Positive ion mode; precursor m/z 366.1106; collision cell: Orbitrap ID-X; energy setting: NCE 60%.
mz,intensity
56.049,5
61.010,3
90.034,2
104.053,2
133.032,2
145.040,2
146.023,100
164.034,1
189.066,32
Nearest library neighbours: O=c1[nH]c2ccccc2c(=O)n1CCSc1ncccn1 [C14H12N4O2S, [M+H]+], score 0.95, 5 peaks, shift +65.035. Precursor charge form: [M+H]+. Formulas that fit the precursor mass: C18H20ClNO5 (+0.9 ppm), C16H22ClF2NO2S (+1.5 ppm), C14H21F2N3O2S2 (-2.7 ppm), C16H19N3O5S (-3.3 ppm), C14H18F3N3O3S (+3.4 ppm); 55 CHNOPSFCl formulas within 5 ppm. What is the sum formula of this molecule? C16H19N3O5S. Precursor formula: C16H20N3O5S+. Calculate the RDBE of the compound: 9. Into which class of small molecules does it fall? Organic acids and derivatives / Carboxylic acids and derivatives. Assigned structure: CSCCC(NC(=O)C(C)n1c(=O)[nH]c2ccccc2c1=O)C(=O)O. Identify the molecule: EiM07-17664.
